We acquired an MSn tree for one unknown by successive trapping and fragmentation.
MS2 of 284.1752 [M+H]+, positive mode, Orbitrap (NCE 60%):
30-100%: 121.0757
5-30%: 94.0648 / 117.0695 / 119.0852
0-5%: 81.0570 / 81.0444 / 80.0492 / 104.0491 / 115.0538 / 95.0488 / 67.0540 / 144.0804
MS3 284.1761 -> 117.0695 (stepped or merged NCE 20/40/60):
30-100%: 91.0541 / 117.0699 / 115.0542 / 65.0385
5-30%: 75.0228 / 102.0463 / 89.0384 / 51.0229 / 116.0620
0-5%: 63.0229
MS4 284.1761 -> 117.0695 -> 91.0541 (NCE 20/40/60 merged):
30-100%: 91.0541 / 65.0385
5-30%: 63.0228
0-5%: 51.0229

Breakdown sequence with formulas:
C17H22N3O+ -(C8H13N3O)-> C9H9+ -(C2H2)-> C7H7+
What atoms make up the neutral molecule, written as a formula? C17H21N3O. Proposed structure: [nH]1ncc2c1C(NC(=O)Cc1cccc(CC)c1)CCC2.
